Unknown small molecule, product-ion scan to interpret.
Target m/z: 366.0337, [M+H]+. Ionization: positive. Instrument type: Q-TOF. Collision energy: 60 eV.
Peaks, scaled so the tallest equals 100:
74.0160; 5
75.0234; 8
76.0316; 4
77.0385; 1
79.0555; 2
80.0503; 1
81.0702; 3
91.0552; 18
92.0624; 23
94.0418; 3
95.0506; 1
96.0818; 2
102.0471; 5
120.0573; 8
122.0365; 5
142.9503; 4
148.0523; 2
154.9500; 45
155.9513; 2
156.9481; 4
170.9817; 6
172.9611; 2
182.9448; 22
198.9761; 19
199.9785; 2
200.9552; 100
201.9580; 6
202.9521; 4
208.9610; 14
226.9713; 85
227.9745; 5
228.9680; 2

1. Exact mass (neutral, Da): 365.0263
2. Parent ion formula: C16H17BrNO4+
3. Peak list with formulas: 226.9713 C9H8BrO2+; 200.9552 C7H6BrO2+; 182.9448 C7H4BrO+; 154.9500 C6H4Br+; 92.0624 C7H8+
4. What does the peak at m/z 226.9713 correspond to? C9H8BrO2+
5. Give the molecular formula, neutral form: C16H16BrNO4
6. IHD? 9
7. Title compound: 6-[(7-bromo-2,3-dihydro-1,4-benzodioxin-6-yl)methyl]-6-azaspiro[3.4]octane-5,7-dione
8. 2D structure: N1(Cc2cc3c(cc2Br)OCCO3)C(=O)CC2(CCC2)C1=O
